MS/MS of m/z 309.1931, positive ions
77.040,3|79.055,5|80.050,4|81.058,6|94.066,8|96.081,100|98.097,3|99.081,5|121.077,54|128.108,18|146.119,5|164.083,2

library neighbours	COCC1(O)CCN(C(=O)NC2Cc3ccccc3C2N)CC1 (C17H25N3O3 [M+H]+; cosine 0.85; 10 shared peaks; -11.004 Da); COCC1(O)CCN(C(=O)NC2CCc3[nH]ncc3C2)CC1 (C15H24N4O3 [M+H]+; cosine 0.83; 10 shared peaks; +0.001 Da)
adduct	[M+H]+
formula	C15H24N4O3
fragments	146.119 C7H16NO2+, 128.108 C7H14NO+, 121.077 C7H9N2+, 99.081 C6H11O+, 96.081 C6H10N+, 94.066 C6H8N+, 81.058 C5H7N+, 79.055 C6H7+
smiles	C1Cc2cn[nH]c2CC1NC(=O)N1CCC(O)(COC)CC1
instrument	Bruker timsTOF Pro 2
collision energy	40 eV
ccs	176.3
